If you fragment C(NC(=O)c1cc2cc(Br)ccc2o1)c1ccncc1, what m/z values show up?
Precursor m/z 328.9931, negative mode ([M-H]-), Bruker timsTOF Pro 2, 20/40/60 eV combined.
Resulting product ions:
78.920 76 Br-
105.047 16 C6H5N2-
133.041 32 C7H5N2O-
194.945 100 C8H4BrO-
196.947 6
328.995 3 C15H10BrN2O2-
CCS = 172.3
